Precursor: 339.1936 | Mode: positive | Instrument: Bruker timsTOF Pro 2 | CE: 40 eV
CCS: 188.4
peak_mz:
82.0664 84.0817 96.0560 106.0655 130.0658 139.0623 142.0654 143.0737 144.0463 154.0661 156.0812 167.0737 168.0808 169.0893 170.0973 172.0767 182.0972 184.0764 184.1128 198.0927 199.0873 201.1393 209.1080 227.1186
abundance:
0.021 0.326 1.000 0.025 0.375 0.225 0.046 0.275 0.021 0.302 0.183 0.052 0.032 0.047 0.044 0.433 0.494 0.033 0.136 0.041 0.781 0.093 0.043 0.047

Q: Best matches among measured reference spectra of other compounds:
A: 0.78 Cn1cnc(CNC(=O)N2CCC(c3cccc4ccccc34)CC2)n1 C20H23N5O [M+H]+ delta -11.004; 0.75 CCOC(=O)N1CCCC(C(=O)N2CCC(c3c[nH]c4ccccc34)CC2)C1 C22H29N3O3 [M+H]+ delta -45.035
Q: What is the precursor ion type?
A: [M+H]+
Q: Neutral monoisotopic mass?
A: 338.1855
Q: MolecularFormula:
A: C18H22N6O
Q: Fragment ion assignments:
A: 199.0873 C12H11N2O+, 182.0972 C13H12N+, 154.0661 C11H8N+, 143.0737 C10H9N+, 139.0623 C5H7N4O+, 130.0658 C9H8N+, 96.0560 C4H6N3+, 84.0817 C5H10N+
Q: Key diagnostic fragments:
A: 130.0658 = indolylmethyl (quinolinium), 84.0817 = tetrahydropyridinium (piperidine type)
Q: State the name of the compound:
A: 4-(1H-indol-3-yl)-N-[(1-methyl-1H-1,2,4-triazol-3-yl)methyl]piperidine-1-carboxamide
Q: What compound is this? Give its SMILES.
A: Cn1cnc(CNC(=O)N2CCC(c3c[nH]c4ccccc34)CC2)n1
